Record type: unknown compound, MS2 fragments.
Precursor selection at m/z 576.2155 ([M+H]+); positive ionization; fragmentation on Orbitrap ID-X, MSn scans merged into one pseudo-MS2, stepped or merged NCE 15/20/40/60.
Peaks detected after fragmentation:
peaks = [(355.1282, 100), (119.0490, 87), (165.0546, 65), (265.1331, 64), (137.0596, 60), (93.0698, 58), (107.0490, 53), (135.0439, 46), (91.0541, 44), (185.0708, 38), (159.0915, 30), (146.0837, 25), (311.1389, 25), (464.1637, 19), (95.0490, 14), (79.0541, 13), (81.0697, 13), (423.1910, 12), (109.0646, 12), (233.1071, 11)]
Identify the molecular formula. C31H33N3O6S
Which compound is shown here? zafirlukast
Q: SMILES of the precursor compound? COc1cc(C(=O)NS(=O)(=O)c2ccccc2C)ccc1Cc1cn(C)c2ccc(NC(=O)OC3CCCC3)cc12
